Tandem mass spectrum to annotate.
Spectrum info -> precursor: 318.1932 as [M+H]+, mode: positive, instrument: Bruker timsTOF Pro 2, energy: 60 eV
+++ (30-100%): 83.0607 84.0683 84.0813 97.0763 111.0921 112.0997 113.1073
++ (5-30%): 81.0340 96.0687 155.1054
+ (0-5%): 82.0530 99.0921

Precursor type [M+H]+; M(neutral) = 318.1932 - 1.0073 = 317.1859 Da.
Q: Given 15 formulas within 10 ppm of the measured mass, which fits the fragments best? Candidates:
C16H23N5O2 +2.4 ppm, 100%
C11H24ClN9 +5.1 ppm, 100%
C11H21F2N9 -9.1 ppm, 100%
Tied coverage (C16H23N5O2 / C11H24ClN9). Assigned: C16H23N5O2 | +2.4 ppm | RDBE 8
Annotated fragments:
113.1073 C6H13N2+, loss of C10H11N3O2
112.0997 C6H12N2+, loss of C10H12N3O2
111.0921 C6H11N2+, loss of C10H13N3O2
97.0763 C5H9N2+, loss of C11H15N3O2
96.0687 C5H8N2+, loss of C11H16N3O2
84.0813 C5H10N+, loss of C11H14N4O2
84.0683 C4H8N2+, loss of C12H16N3O2
83.0607 C4H7N2+, loss of C12H17N3O2
81.0340 C5H5O+, loss of C11H19N5O
Structure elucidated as CCN1CCN(C(=O)NCc2ccoc2)CC1c1nccn1C; its formula is C16H23N5O2.
